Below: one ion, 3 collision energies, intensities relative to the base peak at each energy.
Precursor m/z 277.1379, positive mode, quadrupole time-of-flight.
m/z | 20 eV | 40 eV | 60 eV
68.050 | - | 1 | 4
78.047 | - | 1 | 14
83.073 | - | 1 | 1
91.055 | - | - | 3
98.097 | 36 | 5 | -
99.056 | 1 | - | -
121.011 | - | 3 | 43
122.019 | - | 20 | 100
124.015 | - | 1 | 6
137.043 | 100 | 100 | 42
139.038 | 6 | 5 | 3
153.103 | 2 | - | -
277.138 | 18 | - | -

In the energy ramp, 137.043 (C8H9S+) starts as the base peak and 122.019 (C7H6S+) ends as it.
1. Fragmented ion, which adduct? [M+H-H2O]+
2. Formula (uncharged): C15H22N2O2S
3. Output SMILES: CSc1ccc(CNC(=O)N(C)CC(O)C2CC2)cc1
